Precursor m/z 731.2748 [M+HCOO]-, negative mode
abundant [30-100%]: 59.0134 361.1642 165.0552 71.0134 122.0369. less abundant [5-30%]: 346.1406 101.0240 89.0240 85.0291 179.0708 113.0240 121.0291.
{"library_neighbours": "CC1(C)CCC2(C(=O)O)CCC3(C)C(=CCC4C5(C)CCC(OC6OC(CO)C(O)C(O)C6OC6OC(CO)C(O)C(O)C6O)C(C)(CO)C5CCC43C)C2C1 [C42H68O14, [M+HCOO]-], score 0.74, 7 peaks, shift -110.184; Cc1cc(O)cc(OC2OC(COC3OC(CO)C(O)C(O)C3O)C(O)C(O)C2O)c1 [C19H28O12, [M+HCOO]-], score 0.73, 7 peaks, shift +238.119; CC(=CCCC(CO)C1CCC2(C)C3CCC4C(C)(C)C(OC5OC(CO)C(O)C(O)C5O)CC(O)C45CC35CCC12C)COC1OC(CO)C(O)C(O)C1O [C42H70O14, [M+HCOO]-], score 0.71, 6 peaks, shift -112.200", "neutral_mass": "686.2786", "formula": "C32H46O16", "fragments": "361.1642 C20H25O6-, 71.0134 C3H3O2-, 59.0134 C2H3O2-", "class": "Lignans, neolignans and related compounds / Lignan glycosides", "smiles": "COc1cc(CC(COC2OC(CO)C(O)C(O)C2O)C(COC2OC(CO)C(O)C(O)C2O)Cc2ccc(O)c(OC)c2)ccc1O", "name": "Secoisolariciresinol diglucoside", "reported_from": "Linum usitatissimum", "instrument": "Orbitrap ID-X", "collision_energy": "NCE 60%"}
